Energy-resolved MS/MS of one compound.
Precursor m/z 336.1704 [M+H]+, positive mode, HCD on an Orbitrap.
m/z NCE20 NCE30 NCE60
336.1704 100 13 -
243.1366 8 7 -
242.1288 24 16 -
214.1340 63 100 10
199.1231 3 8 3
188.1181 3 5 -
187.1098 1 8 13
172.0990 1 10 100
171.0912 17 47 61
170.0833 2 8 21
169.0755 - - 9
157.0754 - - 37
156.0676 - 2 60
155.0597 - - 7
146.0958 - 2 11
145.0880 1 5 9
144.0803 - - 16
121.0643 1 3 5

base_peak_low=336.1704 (C20H22N3O2+); base_peak_high=172.0990 (C11H12N2+)
1. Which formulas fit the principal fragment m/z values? 242.1288 C14H16N3O+, 214.1340 C13H16N3+, 187.1098 C11H13N3+, 172.0990 C11H12N2+, 171.0912 C11H11N2+, 170.0833 C11H10N2+, 157.0754 C10H9N2+, 156.0676 C10H8N2+
2. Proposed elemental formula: C20H21N3O2
3. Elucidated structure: Cc1c(C=NNC(=O)C(C)Oc2ccccc2)c2ccccc2n1C
